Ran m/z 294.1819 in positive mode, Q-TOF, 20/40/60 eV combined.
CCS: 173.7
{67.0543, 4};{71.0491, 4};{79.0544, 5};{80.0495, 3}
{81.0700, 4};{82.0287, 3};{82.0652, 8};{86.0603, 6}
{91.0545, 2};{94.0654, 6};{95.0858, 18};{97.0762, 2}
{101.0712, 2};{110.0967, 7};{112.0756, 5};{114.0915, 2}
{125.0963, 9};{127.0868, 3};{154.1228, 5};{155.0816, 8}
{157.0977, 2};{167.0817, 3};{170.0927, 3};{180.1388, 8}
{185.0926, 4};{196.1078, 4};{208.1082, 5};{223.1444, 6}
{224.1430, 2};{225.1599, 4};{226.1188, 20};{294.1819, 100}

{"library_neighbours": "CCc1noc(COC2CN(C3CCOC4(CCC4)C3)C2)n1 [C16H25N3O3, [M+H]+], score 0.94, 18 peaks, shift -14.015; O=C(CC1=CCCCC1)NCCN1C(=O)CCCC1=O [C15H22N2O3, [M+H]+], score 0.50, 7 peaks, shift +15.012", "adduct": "[M+H]+", "formula": "C15H23N3O3", "fragments": "226.1188 C10H16N3O3+; 125.0963 C8H13O+; 95.0858 C7H11+", "rdbe": "6", "groups": "tertiary amine", "smiles": "C1CCC12CC(N1CC(OCc3nc(C)no3)C1)CCO2"}
